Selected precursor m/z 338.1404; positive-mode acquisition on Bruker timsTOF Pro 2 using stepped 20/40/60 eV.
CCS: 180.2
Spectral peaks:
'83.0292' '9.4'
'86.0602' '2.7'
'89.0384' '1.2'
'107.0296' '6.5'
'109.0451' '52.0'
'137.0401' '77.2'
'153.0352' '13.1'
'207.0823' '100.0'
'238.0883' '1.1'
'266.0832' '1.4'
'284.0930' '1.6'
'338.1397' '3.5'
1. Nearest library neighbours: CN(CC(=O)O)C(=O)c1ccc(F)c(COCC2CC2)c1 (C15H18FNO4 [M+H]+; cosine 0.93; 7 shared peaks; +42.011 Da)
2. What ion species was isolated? [M+H]+
3. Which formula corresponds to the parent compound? C17H20FNO5
4. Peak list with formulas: 207.0823 C12H12FO2+; 137.0401 C8H6FO+; 109.0451 C7H6F+
5. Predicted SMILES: O=C(O)C1COCCN1C(=O)c1ccc(F)c(COCC2CC2)c1
